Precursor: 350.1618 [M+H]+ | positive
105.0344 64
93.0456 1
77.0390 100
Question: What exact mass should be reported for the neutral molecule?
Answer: 349.1539
Question: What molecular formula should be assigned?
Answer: C19H19N5O2
Question: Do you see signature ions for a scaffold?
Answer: 105.0344 = benzoyl, 77.0390 = phenyl
Question: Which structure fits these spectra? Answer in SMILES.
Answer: Cc1ccnc(-c2noc(C3CCCN(C(=O)c4ccccc4)C3)n2)n1
Question: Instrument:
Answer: Bruker timsTOF Pro 2
Question: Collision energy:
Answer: 60 eV
Question: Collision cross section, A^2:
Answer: 178.1
